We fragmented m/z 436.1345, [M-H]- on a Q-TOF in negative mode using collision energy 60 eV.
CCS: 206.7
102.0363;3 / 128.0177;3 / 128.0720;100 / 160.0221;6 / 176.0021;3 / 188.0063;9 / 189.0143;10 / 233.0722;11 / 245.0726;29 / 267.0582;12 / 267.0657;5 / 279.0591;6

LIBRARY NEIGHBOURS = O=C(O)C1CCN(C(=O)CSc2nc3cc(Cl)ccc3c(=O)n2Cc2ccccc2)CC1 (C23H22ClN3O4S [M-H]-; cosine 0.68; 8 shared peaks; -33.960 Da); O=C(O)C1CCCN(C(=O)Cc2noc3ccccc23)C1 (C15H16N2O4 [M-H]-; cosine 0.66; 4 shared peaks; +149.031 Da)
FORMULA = C23H23N3O4S
FRAGMENTS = 279.0591 C16H11N2OS-; 267.0582 C15H11N2OS-; 233.0722 C15H9N2O-; 189.0143 C9H5N2OS-; 188.0063 C9H4N2OS-; 128.0720 C6H10NO2-
GROUPS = carboxylic acid, amide, thioether, benzene ring, piperidine, pyrimidine
SMILES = O=C(O)C1CCN(C(=O)CSc2nc3ccccc3c(=O)n2Cc2ccccc2)CC1
